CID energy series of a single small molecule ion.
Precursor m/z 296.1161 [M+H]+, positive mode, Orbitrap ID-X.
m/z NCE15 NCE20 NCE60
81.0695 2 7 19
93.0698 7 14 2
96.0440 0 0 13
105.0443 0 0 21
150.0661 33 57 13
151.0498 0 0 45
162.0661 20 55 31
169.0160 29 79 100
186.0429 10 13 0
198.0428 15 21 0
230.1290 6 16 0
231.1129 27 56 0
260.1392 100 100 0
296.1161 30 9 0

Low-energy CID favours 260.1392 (C14H18N3O2+), whereas high-energy CID favours 169.0160 (C7H6ClN2O+).
Q: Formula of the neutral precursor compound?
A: C14H18ClN3O2
Q: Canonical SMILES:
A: Cc1c(Cl)cncc1NC(=O)N1CCC12CCOCC2
